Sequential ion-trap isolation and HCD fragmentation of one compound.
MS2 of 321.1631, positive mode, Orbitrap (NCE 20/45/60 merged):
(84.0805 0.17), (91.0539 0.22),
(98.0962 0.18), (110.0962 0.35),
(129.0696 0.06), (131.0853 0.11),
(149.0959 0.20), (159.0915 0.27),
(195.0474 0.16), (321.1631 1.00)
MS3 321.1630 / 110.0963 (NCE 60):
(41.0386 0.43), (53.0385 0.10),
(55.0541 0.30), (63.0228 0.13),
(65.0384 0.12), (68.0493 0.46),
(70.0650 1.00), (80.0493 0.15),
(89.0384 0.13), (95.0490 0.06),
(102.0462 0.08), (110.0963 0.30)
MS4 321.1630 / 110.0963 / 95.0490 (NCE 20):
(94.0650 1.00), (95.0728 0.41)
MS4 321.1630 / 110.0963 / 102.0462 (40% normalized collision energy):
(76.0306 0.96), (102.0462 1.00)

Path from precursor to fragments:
C17H25N2O2S+, minus C10H13NO2S gives C7H12N+
What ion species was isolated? [M+H]+. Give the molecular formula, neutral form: C17H24N2O2S. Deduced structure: O=S(=O)(c1ccc2c(c1)CCCC2)N1CC(N2CCCC2)C1.
